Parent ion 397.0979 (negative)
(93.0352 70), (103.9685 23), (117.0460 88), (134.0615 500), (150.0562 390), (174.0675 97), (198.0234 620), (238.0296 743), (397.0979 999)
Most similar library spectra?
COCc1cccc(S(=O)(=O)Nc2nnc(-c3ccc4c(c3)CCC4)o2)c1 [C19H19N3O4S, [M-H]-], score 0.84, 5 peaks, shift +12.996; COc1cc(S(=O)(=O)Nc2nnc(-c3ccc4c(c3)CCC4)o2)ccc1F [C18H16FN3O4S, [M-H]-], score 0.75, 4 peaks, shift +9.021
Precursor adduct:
[M-H]-
Monoisotopic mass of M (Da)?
398.1049
Formula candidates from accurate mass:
C12H23F4N2O4PS (-0.1 ppm), C19H18N4O4S (+0.8 ppm), C21H16F2N2O4 (-6.6 ppm); 192 CHNOPSFCl formulas within 10 ppm
Suggest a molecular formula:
C19H18N4O4S
How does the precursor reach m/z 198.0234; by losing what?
C11H9N3O
Q: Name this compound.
4-{[5-(2,3-dihydro-1H-inden-5-yl)-1,3,4-oxadiazol-2-yl]sulfamoyl}-N-methylbenzamide
Predicted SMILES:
CNC(=O)c1ccc(S(=O)(=O)Nc2nnc(-c3ccc4c(c3)CCC4)o2)cc1
Which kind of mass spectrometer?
Bruker timsTOF Pro 2
Collision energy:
stepped 20/40/60 eV
CCS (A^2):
203.9
